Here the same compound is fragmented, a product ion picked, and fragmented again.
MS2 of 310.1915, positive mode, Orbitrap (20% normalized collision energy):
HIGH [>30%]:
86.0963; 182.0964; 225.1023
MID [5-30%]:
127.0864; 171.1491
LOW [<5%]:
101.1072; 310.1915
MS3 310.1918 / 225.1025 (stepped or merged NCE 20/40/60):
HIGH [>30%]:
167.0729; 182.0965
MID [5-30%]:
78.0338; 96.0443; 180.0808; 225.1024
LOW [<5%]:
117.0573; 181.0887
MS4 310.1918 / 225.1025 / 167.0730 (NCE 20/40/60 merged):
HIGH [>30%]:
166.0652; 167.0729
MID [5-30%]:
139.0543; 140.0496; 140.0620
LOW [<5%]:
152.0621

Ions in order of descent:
C19H24N3O+, minus C5H11N gives C14H13N2O+
ADDUCT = [M+H]+
FORMULA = C19H23N3O
SMILES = O=C(NC(Cc1ccccn1)c1ccccc1)N1CCCCC1
